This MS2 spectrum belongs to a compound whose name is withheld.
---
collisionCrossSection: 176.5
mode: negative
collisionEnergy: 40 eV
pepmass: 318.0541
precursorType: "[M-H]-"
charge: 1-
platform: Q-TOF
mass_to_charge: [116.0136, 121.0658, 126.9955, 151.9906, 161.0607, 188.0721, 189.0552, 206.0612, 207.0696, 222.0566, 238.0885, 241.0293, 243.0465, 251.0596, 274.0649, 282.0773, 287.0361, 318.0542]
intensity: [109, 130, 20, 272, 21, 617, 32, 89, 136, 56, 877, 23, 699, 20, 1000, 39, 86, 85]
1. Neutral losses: CO2 (carbon dioxide) to 274.0649
2. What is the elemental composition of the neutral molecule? C16H14ClNO4
3. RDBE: 10
4. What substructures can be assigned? carboxylic acid, amide, methoxy, benzene ring, aryl chloride
5. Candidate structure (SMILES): COCc1cccc(C(=O)Nc2ccc(C(=O)O)c(Cl)c2)c1
